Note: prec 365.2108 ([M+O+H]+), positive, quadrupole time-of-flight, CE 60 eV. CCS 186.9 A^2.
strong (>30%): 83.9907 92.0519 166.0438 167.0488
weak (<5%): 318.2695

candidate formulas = C24H28O2 (-0.9 ppm), C17H28N6S (-2.9 ppm), C22H27F3 (+6.1 ppm); 27 CHNOPSFCl formulas within 10 ppm
formula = C17H28N6S
smiles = Cc1nn2c(CNC3CCC(N4CCNCC4)CC3)c(C)nc2s1
